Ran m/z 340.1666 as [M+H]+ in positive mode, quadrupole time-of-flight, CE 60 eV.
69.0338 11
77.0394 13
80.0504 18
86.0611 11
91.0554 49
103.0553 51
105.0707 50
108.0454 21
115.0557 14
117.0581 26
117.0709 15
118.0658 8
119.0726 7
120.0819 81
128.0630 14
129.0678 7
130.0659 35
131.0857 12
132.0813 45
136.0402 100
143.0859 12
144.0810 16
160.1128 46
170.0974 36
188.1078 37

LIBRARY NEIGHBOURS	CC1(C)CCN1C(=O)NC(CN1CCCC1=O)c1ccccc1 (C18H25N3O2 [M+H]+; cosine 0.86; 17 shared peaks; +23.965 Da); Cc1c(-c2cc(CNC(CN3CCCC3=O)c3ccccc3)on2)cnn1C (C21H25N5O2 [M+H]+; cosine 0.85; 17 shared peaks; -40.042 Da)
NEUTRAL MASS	339.1583
FORMULA	C19H21N3O3
RDBE	11
SMILES	Cc1ccc(C(=O)NC(CN2CCCC2=O)c2ccccc2)c(=O)[nH]1
